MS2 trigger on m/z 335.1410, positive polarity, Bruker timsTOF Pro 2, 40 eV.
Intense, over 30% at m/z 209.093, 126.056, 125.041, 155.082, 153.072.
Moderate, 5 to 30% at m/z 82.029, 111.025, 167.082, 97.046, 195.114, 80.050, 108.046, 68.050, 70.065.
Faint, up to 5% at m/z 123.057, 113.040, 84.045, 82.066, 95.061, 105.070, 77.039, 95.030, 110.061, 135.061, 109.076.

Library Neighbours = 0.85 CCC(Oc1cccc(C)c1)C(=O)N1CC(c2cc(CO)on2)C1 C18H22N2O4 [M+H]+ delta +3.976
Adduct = [M+H]+
Candidate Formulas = C17H19FN2O4 (+2.5 ppm), C14H24Cl2N4O (+3.0 ppm), C9H24ClFN6O2S (-5.0 ppm), C17H19F5O (-5.6 ppm), C8H18F4N8S (+7.8 ppm); 66 CHNOPSFCl formulas within 10 ppm
Formula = C17H19FN2O4
Fragments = 209.093 C10H13N2O3+; 153.072 C9H10FO+; 125.041 C7H6FO+; 111.025 C6H4FO+; 82.029 C4H4NO+
Groups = amide, alcohol, benzene ring, aryl fluoride
Smiles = CCC(Oc1ccccc1F)C(=O)N1CC(c2cc(CO)on2)C1
